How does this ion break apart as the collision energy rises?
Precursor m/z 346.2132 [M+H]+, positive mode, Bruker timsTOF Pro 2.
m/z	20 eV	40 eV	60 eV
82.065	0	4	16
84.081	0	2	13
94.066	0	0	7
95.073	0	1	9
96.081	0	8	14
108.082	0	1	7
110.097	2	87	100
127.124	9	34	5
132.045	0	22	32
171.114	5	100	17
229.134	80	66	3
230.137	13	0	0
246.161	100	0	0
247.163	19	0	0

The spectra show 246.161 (C14H20N3O+) as the strongest signal at low energy, with 110.097 (C7H12N+) taking its place at high energy.
Annotated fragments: 246.161 C14H20N3O+, 229.134 C14H17N2O+, 171.114 C8H15N2O2+, 132.045 C8H6NO+, 127.124 C7H15N2+, 110.097 C7H12N+, 96.081 C6H10N+, 84.081 C5H10N+. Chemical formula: C19H27N3O3. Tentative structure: CC(C)(C)OC(=O)NCC1CCN(Cc2nc3ccccc3o2)CC1.
